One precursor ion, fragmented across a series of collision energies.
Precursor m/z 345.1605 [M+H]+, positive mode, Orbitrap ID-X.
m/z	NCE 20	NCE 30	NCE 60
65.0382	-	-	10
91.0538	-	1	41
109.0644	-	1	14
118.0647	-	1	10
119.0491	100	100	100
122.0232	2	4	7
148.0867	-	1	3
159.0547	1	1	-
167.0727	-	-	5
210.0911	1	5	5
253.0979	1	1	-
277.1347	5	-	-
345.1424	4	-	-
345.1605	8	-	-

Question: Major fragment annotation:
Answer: 119.0491 C8H7O+, 91.0538 C7H7+, 65.0382 C5H5+
Question: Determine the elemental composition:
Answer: C22H20N2O2
Question: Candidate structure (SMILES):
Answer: Cc1ccc(C2=NN(C(=O)c3ccccc3C)C(c3ccco3)C2)cc1
